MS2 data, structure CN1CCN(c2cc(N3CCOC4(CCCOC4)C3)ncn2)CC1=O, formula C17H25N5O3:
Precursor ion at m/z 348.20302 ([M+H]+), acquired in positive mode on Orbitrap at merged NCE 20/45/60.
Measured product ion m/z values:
m/z	Height
58.06507	10
97.06469	40
163.09777	12
234.13507	22
263.15033	17
264.14550	13
277.16605	45
348.20230	100
